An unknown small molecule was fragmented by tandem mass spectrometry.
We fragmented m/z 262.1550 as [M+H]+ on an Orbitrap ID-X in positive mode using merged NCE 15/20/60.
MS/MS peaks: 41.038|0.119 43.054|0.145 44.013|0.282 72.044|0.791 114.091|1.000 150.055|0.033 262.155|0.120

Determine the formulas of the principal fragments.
114.091 C6H12NO+; 72.044 C3H6NO+; 44.013 CH2NO+
m/z 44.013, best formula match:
CH2NO+
Empirical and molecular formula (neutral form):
C14H19N3O2
Equivalents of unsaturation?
7
Substructures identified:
urea; benzene ring
Canonical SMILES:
n1oc2ccccc2c1CNC(=O)N(CC)C(C)C
